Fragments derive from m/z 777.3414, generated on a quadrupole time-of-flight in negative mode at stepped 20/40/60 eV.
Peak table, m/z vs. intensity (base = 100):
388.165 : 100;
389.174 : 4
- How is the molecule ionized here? [2M-H]-
- Best-fit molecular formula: C23H23N3O3
- What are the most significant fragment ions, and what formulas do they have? 388.165 C23H22N3O3-
